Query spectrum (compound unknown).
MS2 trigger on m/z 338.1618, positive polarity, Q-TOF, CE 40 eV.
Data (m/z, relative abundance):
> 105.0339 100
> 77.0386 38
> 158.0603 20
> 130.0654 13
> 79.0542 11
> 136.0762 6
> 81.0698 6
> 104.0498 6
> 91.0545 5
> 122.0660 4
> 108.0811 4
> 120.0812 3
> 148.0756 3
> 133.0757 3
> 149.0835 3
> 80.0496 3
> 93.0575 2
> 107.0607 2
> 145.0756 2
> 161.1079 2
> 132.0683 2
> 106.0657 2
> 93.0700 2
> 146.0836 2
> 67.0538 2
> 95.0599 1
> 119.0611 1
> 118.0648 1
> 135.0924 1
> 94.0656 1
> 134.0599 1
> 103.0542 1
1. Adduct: [M+H]+
2. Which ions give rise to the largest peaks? 136.0762 C8H10NO+, 105.0339 C7H5O+, 104.0498 C7H6N+, 79.0542 C6H7+, 77.0386 C6H5+
3. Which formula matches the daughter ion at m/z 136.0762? C8H10NO+
4. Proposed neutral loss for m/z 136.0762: C10H10N4O
5. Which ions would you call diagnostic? 105.0339 = benzoyl, 77.0386 = phenyl
6. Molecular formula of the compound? C18H19N5O2
7. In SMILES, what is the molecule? c1ccccc1C(=O)NCc1cn(Cc2noc3c2CCCC3)nn1
